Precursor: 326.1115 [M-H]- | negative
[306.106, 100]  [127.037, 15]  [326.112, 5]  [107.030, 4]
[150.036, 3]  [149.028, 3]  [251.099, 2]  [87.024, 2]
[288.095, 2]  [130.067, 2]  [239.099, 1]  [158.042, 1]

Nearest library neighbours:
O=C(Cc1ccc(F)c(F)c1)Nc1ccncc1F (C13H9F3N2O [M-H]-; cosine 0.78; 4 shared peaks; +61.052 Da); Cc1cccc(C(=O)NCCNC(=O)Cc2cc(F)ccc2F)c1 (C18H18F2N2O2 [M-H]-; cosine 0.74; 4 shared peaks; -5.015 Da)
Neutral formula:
C18H15F2N3O
Peak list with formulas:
306.106 C18H13FN3O-; 150.036 C8H5FNO-; 127.037 C7H5F2-; 107.030 C7H4F-
Structure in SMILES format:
Cc1ccccc1-n1nccc1NC(=O)Cc1ccc(F)cc1F
Proper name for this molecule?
2-(2,4-difluorophenyl)-N-[1-(2-methylphenyl)-1H-pyrazol-5-yl]acetamide
MS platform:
Bruker timsTOF Pro 2
Which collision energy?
20/40/60 eV combined
Collision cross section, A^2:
172.1
